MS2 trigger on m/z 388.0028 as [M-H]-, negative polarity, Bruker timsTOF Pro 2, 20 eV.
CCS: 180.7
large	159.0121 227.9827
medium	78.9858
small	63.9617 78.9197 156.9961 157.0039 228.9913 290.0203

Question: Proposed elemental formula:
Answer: C15H17BrFNO3S
Question: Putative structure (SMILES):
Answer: O=C(CC1CCS(=O)(=O)C1)N1CCCc2c(F)cc(Br)cc21
